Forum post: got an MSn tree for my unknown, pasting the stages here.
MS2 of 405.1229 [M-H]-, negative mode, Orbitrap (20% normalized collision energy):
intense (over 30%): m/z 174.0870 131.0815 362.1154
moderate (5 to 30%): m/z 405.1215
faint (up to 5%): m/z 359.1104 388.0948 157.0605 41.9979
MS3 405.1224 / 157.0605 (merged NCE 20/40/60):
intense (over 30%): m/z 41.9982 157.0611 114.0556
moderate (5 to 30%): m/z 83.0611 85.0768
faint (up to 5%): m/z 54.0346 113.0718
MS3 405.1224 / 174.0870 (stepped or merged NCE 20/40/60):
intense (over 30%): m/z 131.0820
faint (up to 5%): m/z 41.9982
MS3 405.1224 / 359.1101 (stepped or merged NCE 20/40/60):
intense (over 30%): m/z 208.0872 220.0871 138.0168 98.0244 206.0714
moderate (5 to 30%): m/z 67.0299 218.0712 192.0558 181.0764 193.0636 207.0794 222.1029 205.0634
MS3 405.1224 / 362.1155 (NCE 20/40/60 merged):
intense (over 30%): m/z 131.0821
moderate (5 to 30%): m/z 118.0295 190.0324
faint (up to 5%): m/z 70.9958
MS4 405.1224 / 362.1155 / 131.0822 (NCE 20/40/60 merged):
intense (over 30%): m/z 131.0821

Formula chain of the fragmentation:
C18H21N4O5S-, minus CHNO gives C17H20N3O4S-, minus C12H9NO2S gives C5H11N2O2-
Formula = C18H22N4O5S
Smiles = COc1ccccc1-c1nc(CC(=O)NC(CCCNC(N)=O)C(=O)O)cs1
